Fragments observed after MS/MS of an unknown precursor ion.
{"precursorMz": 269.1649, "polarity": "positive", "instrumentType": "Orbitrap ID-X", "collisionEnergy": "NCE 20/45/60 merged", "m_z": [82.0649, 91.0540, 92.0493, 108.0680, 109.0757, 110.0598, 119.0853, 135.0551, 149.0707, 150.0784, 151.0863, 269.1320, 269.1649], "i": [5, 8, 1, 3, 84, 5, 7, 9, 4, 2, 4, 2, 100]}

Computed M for [M+H]+: 269.1649 - 1.0073 = 268.1576
Candidates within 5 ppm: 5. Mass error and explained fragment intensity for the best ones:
C17H20N2O +0.2 ppm, 100%
C9H22ClFN6 -0.8 ppm, 2%
C7H18F2N8O +1.7 ppm, 19%
C9H24N4O3S +2.7 ppm, 0%
C14H21FN2O2 -4.0 ppm, 100%
Tied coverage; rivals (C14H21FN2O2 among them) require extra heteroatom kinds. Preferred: C17H20N2O, +0.2 ppm, RDBE 9.
Fragment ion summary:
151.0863 C8H11N2O+, loss of C9H10
149.0707 C8H9N2O+, loss of C9H12
135.0551 C7H7N2O+, loss of C10H14
119.0853 C9H11+, loss of C8H10N2O
109.0757 C6H9N2+, loss of C11H12O
108.0680 C6H8N2+, loss of C11H13O
82.0649 C5H8N+, loss of C12H13NO
The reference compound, Cc1ccncc1NC(=O)CC(C)(C)c1ccccc1, has the formula C17H20N2O.
